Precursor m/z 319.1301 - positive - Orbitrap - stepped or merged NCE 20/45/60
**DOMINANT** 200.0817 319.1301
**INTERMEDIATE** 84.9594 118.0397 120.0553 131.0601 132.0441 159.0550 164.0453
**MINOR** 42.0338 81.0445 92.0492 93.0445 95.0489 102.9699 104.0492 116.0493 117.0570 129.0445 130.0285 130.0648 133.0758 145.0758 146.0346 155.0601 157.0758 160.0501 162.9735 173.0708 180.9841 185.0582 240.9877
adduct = [M+H]+
neutral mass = 318.1229
formula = C17H14N6O
smiles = Cc1cc(NC(=O)c2ccc3nccn3n2)n(-c2ccccc2)n1
